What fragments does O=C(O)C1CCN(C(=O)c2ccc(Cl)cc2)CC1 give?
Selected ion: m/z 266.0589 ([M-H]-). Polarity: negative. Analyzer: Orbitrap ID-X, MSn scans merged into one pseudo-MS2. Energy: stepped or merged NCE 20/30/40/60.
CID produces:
41.9983 282 CNO-
111.0005 117 C6H4Cl-
153.0108 32 C8H6ClO-
154.0061 51 C7H5ClNO-
220.0530 44 C12H11ClNO-
222.0684 647 C12H13ClNO-
266.0581 999 C13H13ClNO3-
